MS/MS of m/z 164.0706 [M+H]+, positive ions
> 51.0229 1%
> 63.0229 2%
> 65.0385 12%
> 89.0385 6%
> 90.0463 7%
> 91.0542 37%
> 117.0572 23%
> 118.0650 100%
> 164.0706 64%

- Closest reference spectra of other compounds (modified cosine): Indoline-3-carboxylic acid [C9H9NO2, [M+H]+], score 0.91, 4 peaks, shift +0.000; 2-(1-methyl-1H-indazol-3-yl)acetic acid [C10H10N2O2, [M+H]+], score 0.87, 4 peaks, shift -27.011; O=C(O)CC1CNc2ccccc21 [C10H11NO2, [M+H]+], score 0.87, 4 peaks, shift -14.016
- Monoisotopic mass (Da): 163.0633
- Candidate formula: C9H9NO2
- Substructure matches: carboxylic acid; pyridine
- Best-matching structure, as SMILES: O=C(O)C1Cc2ccncc2C1
- Instrument: Orbitrap ID-X, MSn scans merged into one pseudo-MS2
- Which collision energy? merged NCE 20/40/45/60
